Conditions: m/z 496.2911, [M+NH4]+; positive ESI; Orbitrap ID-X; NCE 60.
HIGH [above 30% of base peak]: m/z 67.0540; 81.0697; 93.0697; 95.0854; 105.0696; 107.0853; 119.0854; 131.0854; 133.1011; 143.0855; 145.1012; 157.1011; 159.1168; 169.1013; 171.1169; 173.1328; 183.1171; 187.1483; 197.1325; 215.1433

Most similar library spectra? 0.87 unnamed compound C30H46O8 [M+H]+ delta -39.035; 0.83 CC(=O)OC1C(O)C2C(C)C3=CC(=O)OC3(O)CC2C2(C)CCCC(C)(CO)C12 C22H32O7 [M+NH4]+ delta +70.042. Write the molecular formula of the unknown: C26H38O8. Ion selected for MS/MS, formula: C26H42NO8+. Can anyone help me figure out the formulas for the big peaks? 169.1013 C13H13+; 145.1012 C11H13+; 93.0697 C7H9+. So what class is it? Organoheterocyclic compounds / Naphthopyrans. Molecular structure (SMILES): O=C(C)OC1C(OC(=O)C(C)C)C2(C)OC3(CCC2(C)C2CCCC4(CO4)C12C)COC(=O)C3.
